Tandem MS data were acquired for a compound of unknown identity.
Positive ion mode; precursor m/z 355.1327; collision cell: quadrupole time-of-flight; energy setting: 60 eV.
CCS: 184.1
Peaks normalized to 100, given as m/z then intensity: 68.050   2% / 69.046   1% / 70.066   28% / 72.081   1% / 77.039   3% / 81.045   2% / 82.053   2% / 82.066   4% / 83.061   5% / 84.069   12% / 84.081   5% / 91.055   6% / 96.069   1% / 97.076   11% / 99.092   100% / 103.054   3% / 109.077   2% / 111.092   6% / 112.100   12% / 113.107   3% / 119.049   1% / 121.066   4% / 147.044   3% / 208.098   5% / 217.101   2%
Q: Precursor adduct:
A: [M+H]+
Q: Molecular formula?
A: C16H22N2O5S
Q: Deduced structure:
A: O=C(O)c1cccc(OCCN2CCN(S(=O)(=O)C3CC3)CC2)c1
Q: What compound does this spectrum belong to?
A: 3-{2-[4-(cyclopropanesulfonyl)piperazin-1-yl]ethoxy}benzoic acid
